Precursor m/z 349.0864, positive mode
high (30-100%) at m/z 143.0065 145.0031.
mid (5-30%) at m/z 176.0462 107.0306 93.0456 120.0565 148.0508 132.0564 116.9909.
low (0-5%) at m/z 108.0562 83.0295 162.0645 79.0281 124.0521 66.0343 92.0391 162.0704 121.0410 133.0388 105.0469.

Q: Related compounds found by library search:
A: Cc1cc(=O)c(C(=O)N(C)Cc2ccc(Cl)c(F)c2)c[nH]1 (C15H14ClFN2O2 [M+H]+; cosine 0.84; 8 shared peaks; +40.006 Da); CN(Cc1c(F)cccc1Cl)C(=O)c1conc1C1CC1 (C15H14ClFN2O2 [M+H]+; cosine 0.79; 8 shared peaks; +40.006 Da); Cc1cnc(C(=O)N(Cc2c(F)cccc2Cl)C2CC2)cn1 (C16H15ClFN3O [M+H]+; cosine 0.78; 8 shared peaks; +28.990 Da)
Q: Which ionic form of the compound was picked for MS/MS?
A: [M+H]+
Q: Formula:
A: C16H14ClFN4O2
Q: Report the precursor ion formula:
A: C16H15ClFN4O2+
Q: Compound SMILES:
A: CN(Cc1ccc(Cl)c(F)c1)C(=O)c1cnc2c(cnn2C)c1O
Q: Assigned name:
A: N-[(4-chloro-3-fluorophenyl)methyl]-4-hydroxy-N,1-dimethyl-1H-pyrazolo[3,4-b]pyridine-5-carboxamide
Q: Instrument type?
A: Bruker timsTOF Pro 2
Q: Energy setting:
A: 60 eV
Q: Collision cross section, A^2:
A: 180.6
